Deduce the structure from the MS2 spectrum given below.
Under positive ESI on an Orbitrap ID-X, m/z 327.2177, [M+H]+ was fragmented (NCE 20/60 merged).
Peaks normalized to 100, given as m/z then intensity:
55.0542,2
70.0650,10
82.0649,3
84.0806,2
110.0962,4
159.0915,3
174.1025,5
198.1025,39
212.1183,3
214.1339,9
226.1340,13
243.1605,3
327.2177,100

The [M+H]+ assignment implies a neutral mass of 327.2177 - 1.0073 = 326.2104 Da.
5 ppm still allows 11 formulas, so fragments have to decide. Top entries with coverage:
C9H24F2N10O +0.5 ppm, 100%
C19H26N4O -0.7 ppm, 100%
C11H30N6O3S +1.3 ppm, 85%
C12H23FN10 +4.0 ppm, 59%
Tie-break: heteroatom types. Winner C19H26N4O (-0.7 ppm, RDBE 9); runner-up C9H24F2N10O needs more element kinds.
Annotated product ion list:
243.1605 C14H19N4+, loss of C5H8O
226.1340 C14H16N3+, loss of C5H11NO
214.1339 C13H16N3+, loss of C6H11NO
198.1025 C12H12N3+, loss of C7H15NO
174.1025 C10H12N3+, loss of C9H15NO
159.0915 C10H11N2+, loss of C9H16N2O
110.0962 C7H12N+, loss of C12H15N3O
70.0650 C4H8N+, loss of C15H19N3O; pyrrolinium (proline/pyrrolidine immonium)
Assigned: 5,7-dimethyl-N-[1-(oxan-4-yl)pyrrolidin-3-yl]-1,8-naphthyridin-2-amine / C19H26N4O / c1(NC2CCN(C3CCOCC3)C2)ccc2c(C)cc(C)nc2n1
